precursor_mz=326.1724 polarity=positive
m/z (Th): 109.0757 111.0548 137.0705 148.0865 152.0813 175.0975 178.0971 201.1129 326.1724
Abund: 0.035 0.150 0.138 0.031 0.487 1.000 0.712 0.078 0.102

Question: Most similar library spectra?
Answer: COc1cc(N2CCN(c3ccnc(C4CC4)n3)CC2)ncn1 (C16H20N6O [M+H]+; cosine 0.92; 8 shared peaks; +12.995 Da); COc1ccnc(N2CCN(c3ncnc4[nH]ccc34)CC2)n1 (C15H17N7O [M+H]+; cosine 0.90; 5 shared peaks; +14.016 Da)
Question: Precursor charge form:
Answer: [M+H]+
Question: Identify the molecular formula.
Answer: C16H19N7O
Question: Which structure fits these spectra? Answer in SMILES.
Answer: N1(c2cc(OC)ncn2)CCN(c2ncnc3cc(C)[nH]c23)CC1
Question: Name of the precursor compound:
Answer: 4-methoxy-6-(4-{6-methyl-5H-pyrrolo[3,2-d]pyrimidin-4-yl}piperazin-1-yl)pyrimidine
Question: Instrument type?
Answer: Orbitrap ID-X
Question: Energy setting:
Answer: NCE 45
